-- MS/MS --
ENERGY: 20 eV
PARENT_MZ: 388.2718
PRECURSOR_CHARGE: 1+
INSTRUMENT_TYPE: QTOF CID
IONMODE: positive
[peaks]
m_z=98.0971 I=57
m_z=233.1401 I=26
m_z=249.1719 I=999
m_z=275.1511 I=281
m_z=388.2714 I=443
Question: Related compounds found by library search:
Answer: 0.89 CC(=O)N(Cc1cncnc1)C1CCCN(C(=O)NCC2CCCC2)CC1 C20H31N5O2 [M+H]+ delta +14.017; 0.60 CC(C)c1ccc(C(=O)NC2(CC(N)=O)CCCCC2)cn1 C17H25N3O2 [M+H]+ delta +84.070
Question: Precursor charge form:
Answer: [M+H]+
Question: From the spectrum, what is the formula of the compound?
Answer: C21H33N5O2
Question: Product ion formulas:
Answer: 275.1511 C14H19N4O2+; 249.1719 C13H21N4O+; 98.0971 C6H12N+
Question: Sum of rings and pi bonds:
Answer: 8
Question: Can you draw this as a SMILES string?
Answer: CC(=O)N(Cc1cncnc1)C1CCCN(C(=O)NC2CCC(C)CC2)CC1
